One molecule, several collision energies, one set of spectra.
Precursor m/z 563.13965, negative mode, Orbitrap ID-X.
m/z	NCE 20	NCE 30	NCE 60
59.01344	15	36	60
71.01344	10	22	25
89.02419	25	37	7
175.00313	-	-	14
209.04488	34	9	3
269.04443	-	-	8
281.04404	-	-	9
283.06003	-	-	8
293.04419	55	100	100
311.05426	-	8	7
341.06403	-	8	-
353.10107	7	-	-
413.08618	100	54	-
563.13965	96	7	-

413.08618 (C21H17O9-) is most intense at low collision energy but is overtaken by 293.04419 (C17H9O5-) at high collision energy.
Adduct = [M-H]-
Fragments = 413.08618 C21H17O9-; 293.04419 C17H9O5-; 175.00313 C9H3O4-; 89.02419 C3H5O3-; 71.01344 C3H3O2-; 59.01344 C2H3O2-
Formula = C26H28O14
Class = Flavonoid glycosides
Smiles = O=c1cc(-c2ccc(O)cc2)oc2cc(O)c(C3OC(CO)C(O)C(O)C3OC3OCC(O)C(O)C3O)c(O)c12
Name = Isovitexin 2''-O-arabinoside
